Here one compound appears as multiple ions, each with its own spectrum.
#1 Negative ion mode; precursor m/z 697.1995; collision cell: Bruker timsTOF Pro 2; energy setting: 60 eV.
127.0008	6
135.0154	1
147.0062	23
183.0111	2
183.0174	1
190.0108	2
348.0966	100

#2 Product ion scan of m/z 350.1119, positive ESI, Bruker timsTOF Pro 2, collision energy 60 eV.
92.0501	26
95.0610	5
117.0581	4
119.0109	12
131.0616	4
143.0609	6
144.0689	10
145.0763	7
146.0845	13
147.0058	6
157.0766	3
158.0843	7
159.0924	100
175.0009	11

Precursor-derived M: 349.1034 from 697.1995 as [2M-H]-, 349.1046 from 350.1119 as [M+H]+.
formula: C17H14F3N3O2
fragments: from the [2M-H]- precursor, 348.0966 C17H13F3N3O2-; 147.0062 C6H2F3O-
smiles: Cc1cccn2cc(CCNC(=O)c3cc(F)c(F)c(O)c3F)nc12
